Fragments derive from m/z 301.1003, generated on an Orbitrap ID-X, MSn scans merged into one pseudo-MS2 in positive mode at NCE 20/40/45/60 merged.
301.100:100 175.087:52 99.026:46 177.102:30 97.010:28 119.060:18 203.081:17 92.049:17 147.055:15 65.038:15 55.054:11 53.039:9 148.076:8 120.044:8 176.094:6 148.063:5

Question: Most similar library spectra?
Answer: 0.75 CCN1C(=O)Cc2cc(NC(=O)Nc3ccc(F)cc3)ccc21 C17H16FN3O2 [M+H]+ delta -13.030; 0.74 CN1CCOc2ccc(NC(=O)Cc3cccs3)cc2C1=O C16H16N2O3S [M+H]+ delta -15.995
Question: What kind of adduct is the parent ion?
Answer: [M+H]+
Question: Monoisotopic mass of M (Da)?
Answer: 300.0932
Question: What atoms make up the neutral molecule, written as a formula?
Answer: C16H16N2O2S
Question: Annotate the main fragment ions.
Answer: 177.102 C10H13N2O+; 175.087 C10H11N2O+; 99.026 C5H7S+
Question: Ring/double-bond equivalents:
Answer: 10
Question: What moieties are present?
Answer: amide; lactam; benzene ring; thiophene
Question: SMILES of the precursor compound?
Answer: CCN1C(=O)Cc2cc(NC(=O)Cc3cccs3)ccc21
